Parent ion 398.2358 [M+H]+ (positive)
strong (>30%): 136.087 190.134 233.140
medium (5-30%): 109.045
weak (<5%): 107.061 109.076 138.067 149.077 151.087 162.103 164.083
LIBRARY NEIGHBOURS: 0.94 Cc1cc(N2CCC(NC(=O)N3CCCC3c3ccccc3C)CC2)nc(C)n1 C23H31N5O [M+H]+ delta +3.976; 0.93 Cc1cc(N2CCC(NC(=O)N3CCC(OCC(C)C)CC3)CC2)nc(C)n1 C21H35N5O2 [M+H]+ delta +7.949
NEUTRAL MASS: 397.2278
FORMULA: C22H28FN5O
DIAGNOSTIC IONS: 109.045 = fluorobenzyl
GROUPS: urea, benzene ring, piperidine, pyrrolidine, pyrimidine, aryl fluoride
SMILES: Cc1cc(N2CCC(NC(=O)N3CCCC3c3cccc(F)c3)CC2)nc(C)n1
NAME: N-[1-(2,6-dimethylpyrimidin-4-yl)piperidin-4-yl]-2-(3-fluorophenyl)pyrrolidine-1-carboxamide
INSTRUMENT: Bruker timsTOF Pro 2
COLLISION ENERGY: 60 eV
CCS: 197.6
